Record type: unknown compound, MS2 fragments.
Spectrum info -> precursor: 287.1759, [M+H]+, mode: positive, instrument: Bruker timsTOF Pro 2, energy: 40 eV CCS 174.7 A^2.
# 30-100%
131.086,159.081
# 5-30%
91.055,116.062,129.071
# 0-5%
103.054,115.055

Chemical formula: C17H22N2O2. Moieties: amide; lactam; benzene ring. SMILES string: c1(C(=O)NCC2(C)CCC(=O)N2)cccc2c1CCCC2. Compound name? N-[(2-methyl-5-oxopyrrolidin-2-yl)methyl]-5,6,7,8-tetrahydronaphthalene-1-carboxamide.
